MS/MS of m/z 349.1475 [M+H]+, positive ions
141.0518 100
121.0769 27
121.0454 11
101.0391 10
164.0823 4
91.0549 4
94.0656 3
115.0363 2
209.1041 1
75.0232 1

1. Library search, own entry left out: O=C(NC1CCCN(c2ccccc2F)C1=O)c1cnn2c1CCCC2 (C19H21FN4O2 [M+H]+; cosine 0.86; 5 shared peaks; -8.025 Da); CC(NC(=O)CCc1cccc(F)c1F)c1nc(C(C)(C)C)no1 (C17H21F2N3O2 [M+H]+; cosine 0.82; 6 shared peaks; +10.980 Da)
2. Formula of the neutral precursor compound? C17H18F2N4O2
3. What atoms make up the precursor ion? C17H19F2N4O2+
4. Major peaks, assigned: 164.0823 C8H10N3O+; 141.0518 C8H7F2+; 101.0391 C8H5+
5. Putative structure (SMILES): CC(NC(=O)C(=O)NC1CCc2[nH]ncc2C1)c1ccc(F)c(F)c1
6. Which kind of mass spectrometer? Bruker timsTOF Pro 2
7. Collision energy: 40 eV
8. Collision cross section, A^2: 178.8
